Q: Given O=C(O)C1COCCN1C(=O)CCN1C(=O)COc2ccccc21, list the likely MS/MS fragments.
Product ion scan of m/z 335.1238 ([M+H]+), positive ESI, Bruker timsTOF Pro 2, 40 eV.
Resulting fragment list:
-----
[204.066,11]
[162.056,82]
[150.055,7]
[140.072,5]
[134.061,100]
[107.050,3]
[86.061,3]
-----
Collision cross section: 175.4
